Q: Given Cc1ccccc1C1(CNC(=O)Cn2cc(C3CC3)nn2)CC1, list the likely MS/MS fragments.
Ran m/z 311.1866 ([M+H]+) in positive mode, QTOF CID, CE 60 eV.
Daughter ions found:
strong (>30%): 91.055 115.055 117.071
medium (5-30%): 105.071 110.072 128.063 129.070 130.078 141.071 142.078
weak (<5%): 127.055 131.076
